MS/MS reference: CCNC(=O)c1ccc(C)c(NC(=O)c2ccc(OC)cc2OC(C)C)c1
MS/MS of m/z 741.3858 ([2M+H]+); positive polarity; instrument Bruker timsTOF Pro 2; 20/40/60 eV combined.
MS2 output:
- abundant (over 30%): 329.150	371.198
- less abundant (5 to 30%): 151.040	179.118	193.087	284.092
- low abundance (up to 5%): 134.060	326.139
Collision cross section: 266.9
